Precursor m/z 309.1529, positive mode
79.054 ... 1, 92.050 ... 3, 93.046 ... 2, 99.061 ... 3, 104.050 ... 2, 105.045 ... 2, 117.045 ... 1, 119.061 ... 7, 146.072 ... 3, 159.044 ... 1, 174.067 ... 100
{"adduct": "[M+H]+", "formula": "C15H18F2N4O", "rdbe": "8", "groups": "amide, pyrazole", "smiles": "c1(C(=O)NC2CCC(F)(F)CC2)cnn(C)c1-n1cccc1", "name": "N-(4,4-difluorocyclohexyl)-1-methyl-5-(1H-pyrrol-1-yl)-1H-pyrazole-4-carboxamide", "instrument": "Bruker timsTOF Pro 2", "collision_energy": "40 eV", "ccs": "170.2"}
